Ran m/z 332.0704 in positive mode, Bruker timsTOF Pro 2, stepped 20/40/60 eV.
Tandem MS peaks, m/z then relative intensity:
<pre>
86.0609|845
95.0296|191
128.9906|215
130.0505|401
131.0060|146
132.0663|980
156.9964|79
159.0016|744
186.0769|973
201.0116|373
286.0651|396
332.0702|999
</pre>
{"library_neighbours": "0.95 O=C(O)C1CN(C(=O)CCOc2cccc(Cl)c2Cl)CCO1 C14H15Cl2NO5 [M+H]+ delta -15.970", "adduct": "[M+H]+", "formula": "C14H15ClFNO5", "groups": "carboxylic acid; amide; benzene ring; morpholine; aryl fluoride; aryl chloride", "smiles": "O=C(O)C1CN(C(=O)CCOc2ccc(F)cc2Cl)CCO1", "name": "4-[3-(2-chloro-4-fluorophenoxy)propanoyl]morpholine-2-carboxylic acid"}
